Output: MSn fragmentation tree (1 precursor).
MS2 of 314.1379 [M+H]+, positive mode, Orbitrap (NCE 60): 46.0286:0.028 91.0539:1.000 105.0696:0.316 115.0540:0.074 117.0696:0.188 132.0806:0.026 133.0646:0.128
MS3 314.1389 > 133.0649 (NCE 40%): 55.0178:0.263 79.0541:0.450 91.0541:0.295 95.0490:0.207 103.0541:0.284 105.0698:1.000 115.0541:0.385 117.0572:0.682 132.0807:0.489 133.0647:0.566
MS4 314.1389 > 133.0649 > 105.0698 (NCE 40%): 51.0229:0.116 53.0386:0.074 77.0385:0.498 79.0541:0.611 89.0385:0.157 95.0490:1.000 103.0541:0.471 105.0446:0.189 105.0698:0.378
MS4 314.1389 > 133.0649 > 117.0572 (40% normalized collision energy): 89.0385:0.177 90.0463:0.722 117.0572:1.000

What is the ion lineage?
C18H20NO4+ -(C9H11NO3)-> C9H9O+ -(CO)-> C8H9+
Q: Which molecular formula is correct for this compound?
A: C18H19NO4
Q: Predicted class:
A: Phenylpropanoic acids
Q: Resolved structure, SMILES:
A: O=C(O)C(Cc1ccccc1)CN(O)C(=O)Cc1ccccc1
Q: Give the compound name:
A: CPA inhibitor
